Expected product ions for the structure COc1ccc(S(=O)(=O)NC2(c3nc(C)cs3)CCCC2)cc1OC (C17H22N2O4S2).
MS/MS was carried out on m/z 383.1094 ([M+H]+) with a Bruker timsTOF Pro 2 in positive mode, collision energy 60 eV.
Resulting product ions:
#1 67.0546 (rel. 12)
#2 100.0221 (rel. 95)
#3 112.0222 (rel. 30)
#4 137.0302 (rel. 16)
#5 138.0377 (rel. 24)
#6 151.0455 (rel. 13)
#7 164.0536 (rel. 18)
#8 166.0693 (rel. 100)
Ion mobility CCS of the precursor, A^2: 187.2
